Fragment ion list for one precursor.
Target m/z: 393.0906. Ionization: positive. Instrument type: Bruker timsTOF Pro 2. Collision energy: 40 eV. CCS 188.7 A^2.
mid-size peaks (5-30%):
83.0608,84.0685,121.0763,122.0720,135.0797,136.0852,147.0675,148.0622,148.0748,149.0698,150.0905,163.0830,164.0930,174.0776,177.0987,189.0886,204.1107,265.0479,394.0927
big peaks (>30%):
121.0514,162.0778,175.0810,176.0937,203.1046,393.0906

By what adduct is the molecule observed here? [M+H]+
Empirical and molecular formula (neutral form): C16H17ClN6O2S
Canonical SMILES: Cc1cc(Cl)ccc1S(=O)(=O)N1CCN(c2ccc3nncn3n2)CC1
Name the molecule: 1-(4-chloro-2-methylbenzenesulfonyl)-4-{[1,2,4]triazolo[4,3-b]pyridazin-6-yl}piperazine
